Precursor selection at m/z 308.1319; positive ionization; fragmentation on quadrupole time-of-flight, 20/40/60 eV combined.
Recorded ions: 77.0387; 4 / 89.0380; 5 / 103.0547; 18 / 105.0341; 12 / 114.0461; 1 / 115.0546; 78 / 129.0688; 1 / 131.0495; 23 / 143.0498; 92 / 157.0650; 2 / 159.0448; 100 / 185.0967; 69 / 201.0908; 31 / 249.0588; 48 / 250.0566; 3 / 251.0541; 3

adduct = [M+H]+
neutral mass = 307.1242
precursor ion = C16H22NO3S+
fragments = 185.0967 C13H13O+, 143.0498 C10H7O+, 115.0546 C9H7+
diagnostic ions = 77.0387 = phenyl
formula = C16H21NO3S
rdbe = 7
groups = sulfonamide; benzene ring
smiles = CCCOc1ccc(S(=O)(=O)NC(C)C)c2ccccc12
name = N-(propan-2-yl)-4-propoxynaphthalene-1-sulfonamide
